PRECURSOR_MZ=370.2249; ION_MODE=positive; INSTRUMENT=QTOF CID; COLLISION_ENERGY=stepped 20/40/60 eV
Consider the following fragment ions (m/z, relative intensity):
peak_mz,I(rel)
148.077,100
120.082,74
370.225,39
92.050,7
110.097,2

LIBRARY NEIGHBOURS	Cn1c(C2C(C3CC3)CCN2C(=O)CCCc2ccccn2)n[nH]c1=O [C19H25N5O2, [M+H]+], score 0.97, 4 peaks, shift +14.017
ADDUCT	[M+H]+
CANDIDATE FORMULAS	C20H27N5O2 (+3.1 ppm), C20H35NOS2 (+4.4 ppm), C17H33F2NO3S (+7.3 ppm), C13H32N5O5P (+9.5 ppm); 34 CHNOPSFCl formulas within 10 ppm
FORMULA	C20H27N5O2
PRECURSOR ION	C20H28N5O2+
SMILES	CCn1c(C2C(C3CC3)CCN2C(=O)CCCc2ccccn2)n[nH]c1=O
